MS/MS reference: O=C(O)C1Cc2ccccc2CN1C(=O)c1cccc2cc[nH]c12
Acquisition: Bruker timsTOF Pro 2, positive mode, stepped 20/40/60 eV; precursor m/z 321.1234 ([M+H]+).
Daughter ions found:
strong (>30%): 144.045 [C9H6NO+] 116.050 [C8H6N+]
medium (5-30%): 89.038 [C7H5+] 132.082 [C9H10N+]
